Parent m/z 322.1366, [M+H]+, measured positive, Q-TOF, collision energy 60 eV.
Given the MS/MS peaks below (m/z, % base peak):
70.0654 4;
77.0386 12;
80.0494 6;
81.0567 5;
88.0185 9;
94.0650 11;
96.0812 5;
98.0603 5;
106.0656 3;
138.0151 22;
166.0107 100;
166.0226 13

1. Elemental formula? C16H17F2N3O2
2. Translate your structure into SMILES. N#Cc1cc(F)c(C(=O)NCC2CN(C3CC3)CCO2)c(F)c1
3. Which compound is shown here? 4-cyano-N-[(4-cyclopropylmorpholin-2-yl)methyl]-2,6-difluorobenzamide
